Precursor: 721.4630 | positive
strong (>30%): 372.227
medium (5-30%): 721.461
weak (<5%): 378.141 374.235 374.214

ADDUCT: [2M+Na]+
NEUTRAL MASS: 349.2365
FORMULA: C19H31N3O3
PRECURSOR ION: C38H62N6NaO6+
INSTRUMENT: Bruker timsTOF Pro 2
COLLISION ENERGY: 20 eV
CCS: 291.0
